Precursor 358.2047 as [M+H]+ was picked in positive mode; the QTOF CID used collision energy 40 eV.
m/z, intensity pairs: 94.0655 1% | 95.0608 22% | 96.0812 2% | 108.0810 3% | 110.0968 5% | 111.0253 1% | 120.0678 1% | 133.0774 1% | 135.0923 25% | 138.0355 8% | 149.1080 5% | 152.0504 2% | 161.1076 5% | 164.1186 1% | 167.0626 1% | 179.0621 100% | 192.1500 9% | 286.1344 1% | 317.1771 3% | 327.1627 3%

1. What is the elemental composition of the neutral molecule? C19H24FN5O
2. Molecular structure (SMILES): CN(CC1CCCN(C)C1c1cnn(C)c1)c1nc2cc(F)ccc2o1
